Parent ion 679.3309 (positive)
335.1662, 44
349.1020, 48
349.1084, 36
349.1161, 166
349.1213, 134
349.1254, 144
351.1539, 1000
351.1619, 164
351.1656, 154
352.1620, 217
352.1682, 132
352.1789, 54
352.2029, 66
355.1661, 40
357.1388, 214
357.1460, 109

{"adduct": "[2M+Na]+", "formula": "C18H21FN4O", "rdbe": "10", "instrument": "Bruker timsTOF Pro 2", "collision_energy": "20 eV", "ccs": "259.7"}
